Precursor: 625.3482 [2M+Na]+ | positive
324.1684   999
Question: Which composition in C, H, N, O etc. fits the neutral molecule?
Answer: C17H23N3O2
Question: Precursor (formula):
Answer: C34H46N6NaO4+
Question: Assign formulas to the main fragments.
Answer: 324.1684 C17H23N3NaO2+
Question: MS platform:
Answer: Bruker timsTOF Pro 2
Question: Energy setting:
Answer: 40 eV
Question: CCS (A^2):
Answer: 234.4
